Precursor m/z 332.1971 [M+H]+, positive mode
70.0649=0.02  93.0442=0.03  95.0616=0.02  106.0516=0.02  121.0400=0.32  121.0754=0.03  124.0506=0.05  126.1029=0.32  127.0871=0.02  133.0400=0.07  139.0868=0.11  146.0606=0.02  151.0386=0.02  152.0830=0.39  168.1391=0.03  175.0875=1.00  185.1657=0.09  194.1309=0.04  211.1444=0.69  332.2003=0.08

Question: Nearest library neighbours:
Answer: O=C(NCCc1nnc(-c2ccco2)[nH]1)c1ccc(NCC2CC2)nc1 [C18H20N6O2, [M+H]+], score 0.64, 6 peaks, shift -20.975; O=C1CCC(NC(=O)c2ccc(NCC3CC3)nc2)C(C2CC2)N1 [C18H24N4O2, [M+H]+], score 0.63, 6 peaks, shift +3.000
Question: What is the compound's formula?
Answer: C18H25N3O3
Question: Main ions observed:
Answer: 194.1309 C10H16N3O+; 175.0875 C10H11N2O+; 152.0830 C7H10N3O+; 133.0400 C7H5N2O+; 121.0400 C6H5N2O+
Question: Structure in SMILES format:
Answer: O=C(NC1CC(O)C12CCOCC2)c1ccc(NCC2CC2)nc1
Question: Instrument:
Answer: Bruker timsTOF Pro 2
Question: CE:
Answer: stepped 20/40/60 eV
Question: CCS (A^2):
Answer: 215.5
